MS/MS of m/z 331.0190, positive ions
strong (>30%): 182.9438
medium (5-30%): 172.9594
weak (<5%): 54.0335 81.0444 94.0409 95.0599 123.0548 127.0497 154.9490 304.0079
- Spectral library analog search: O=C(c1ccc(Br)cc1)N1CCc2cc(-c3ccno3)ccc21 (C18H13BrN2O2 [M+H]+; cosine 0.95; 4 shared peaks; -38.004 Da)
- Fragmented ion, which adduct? [M+H]+
- MONOISOTOPIC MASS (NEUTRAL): 330.0116
- Molecular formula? C14H11BrN4O
- SMILES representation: Cc1cc2ncc(NC(=O)c3cccc(Br)c3)cn2n1
- Which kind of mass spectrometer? Orbitrap ID-X
- Which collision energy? NCE 60
